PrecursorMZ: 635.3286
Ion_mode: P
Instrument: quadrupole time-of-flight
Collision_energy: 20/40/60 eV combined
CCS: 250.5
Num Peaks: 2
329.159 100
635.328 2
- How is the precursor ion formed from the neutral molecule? [2M+Na]+
- Suggest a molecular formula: C15H22N4O3
- Product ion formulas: 329.159 C15H22N4NaO3+
